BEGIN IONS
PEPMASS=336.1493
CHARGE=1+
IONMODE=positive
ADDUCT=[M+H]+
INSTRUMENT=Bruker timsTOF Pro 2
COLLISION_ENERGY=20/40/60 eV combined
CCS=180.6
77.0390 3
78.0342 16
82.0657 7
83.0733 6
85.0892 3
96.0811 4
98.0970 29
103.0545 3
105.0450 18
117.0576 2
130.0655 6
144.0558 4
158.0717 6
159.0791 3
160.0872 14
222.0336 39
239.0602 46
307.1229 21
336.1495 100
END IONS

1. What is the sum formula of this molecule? C15H21N5O2S
2. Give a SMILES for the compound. Cc1c(S(=O)(=O)NC2CCNC2(C)C)cnn1-c1ccccn1
